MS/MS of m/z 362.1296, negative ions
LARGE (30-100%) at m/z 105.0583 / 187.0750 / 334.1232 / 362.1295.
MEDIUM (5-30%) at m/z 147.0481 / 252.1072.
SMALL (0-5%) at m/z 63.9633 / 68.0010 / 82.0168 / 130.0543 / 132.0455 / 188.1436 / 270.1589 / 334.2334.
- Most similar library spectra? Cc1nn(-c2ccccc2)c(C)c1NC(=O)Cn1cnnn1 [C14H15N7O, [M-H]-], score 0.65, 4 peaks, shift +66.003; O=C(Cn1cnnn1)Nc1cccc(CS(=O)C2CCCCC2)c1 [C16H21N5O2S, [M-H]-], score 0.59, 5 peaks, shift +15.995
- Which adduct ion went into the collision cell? [M-H]-
- Formula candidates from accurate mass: C16H21N5O3S (+1.0 ppm), C15H25NO7S (+4.7 ppm), C9H24ClFN7O3P (+4.9 ppm), C11H19F2N9OS (-9.0 ppm), C11H19ClFN9O2 (+9.5 ppm); 83 CHNOPSFCl formulas within 10 ppm
- Which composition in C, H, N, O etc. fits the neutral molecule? C16H21N5O3S
- Main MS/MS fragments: 252.1072 C13H18NO2S-, 147.0481 C6H11O2S-, 105.0583 C7H7N-
- Which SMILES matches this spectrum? C1CCC(S(=O)(=O)Cc2cccc(NC(=O)Cn3cnnn3)c2)CC1
- Which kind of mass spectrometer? Bruker timsTOF Pro 2
- Energy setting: 20/40/60 eV combined
- CCS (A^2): 183.5
